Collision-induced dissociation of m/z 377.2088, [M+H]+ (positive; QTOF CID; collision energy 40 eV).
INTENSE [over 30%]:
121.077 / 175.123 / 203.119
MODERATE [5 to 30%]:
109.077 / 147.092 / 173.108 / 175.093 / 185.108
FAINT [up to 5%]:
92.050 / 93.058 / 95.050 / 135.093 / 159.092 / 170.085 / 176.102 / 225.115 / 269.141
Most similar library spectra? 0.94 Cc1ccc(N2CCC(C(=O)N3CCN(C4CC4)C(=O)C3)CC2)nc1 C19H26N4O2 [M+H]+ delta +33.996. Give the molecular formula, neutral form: C21H24N6O. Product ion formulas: 203.119 C12H15N2O+, 175.123 C11H15N2+, 121.077 C7H9N2+. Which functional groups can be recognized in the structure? amide, benzene ring, pyridine, piperidine. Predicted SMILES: c1(N2CCC(C(=O)Nc3ccc(-c4ncn(C)n4)cc3)CC2)ccc(C)cn1.
